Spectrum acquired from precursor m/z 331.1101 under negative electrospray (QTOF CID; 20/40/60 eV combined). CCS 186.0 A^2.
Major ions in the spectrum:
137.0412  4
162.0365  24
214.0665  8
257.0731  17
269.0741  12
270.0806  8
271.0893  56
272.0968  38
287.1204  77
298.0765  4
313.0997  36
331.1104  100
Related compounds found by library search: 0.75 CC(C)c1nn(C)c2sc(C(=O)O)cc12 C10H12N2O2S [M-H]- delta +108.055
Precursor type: [M-H]-
Formula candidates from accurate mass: C17H17FN2O4 (+0.4 ppm), C10H17FN8O2S (-1.6 ppm), C13H26Cl2O5 (+5.0 ppm), C16H22ClFO4 (-5.1 ppm), C15H14F2N6O (-7.0 ppm); 77 CHNOPSFCl formulas within 10 ppm
Proposed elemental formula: C17H17FN2O4
What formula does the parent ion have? C17H16FN2O4-
Major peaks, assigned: 313.0997 C17H14FN2O3-, 287.1204 C16H16FN2O2-, 272.0968 C15H13FN2O2-, 271.0893 C15H12FN2O2-, 257.0731 C14H10FN2O2-
Putative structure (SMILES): COc1ccc(C=Cc2nc(C)c(CCC(=O)O)c(=O)[nH]2)cc1F
